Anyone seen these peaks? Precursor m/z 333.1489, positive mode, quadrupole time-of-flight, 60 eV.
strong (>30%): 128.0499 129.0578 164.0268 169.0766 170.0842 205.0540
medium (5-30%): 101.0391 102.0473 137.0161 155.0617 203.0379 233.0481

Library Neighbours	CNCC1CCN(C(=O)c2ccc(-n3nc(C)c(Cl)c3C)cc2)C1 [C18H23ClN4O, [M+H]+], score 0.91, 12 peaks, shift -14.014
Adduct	[M+H]+
Formula	C17H21ClN4O
Precursor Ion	C17H22ClN4O+
Fragments	170.0842 C11H10N2+, 169.0766 C11H9N2+, 128.0499 C9H6N+
Smiles	Cc1nn(-c2ccc(C(=O)N3CCC(CN)C3)cc2)c(C)c1Cl
